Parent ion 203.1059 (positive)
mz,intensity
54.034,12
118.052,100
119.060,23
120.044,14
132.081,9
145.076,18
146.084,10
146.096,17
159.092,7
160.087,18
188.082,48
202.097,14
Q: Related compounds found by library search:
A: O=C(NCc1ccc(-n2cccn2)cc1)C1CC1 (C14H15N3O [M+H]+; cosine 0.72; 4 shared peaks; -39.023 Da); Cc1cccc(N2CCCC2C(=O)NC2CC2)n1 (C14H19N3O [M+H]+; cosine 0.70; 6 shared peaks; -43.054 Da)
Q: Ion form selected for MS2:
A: [M]+
Q: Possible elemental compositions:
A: C8H14FN3O2 (-2.7 ppm), C11H13N3O (+2.9 ppm)
Q: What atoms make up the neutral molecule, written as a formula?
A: C11H13N3O
Q: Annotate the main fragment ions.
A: 188.082 C10H10N3O+, 119.060 C7H7N2+, 118.052 C7H6N2+
Q: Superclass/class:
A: Aniline and substituted anilines
Q: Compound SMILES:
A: CC1CC(=O)NN=C1c1ccc(N)cc1
Q: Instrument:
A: Orbitrap ID-X
Q: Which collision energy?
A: NCE 45
